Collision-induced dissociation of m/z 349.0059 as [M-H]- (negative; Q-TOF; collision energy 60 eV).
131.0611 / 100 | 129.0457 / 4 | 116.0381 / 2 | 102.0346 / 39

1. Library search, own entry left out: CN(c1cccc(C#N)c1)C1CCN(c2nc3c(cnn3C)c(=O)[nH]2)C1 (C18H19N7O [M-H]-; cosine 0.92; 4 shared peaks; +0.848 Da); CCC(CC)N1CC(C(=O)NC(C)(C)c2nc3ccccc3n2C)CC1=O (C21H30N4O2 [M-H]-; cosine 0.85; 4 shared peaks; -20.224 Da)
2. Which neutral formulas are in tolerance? C15H11ClN2O4S (+1.1 ppm), C21H3F5 (-6.6 ppm), C11H7N6O6P (-9.4 ppm); 144 CHNOPSFCl formulas within 10 ppm
3. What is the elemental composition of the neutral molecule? C15H11ClN2O4S
4. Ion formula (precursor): C15H10ClN2O4S-
5. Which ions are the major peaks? 131.0611 C8H7N2-; 129.0457 C8H5N2-; 102.0346 C7H4N-
6. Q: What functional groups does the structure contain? carboxylic acid; aniline nitrogen; nitrile; sulfonamide; benzene ring; aryl chloride
7. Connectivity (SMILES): CN(c1cccc(C#N)c1)S(=O)(=O)c1cc(C(=O)O)ccc1Cl
